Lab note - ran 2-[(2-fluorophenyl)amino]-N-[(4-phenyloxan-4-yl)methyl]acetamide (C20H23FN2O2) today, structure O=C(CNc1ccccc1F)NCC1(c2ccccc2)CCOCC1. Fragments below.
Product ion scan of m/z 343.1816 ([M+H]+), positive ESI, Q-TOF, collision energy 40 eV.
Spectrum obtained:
m_z: 124.056, ab: 100, assignment: C7H7FN+ | m_z: 129.070, ab: 20, assignment: C10H9+ | m_z: 91.055, ab: 11, assignment: C7H7+ | m_z: 157.102, ab: 7, assignment: C12H13+ | m_z: 77.039, ab: 6, assignment: C6H5+ | m_z: 131.086, ab: 5, assignment: C10H11+ | m_z: 142.078, ab: 2, assignment: C11H10+
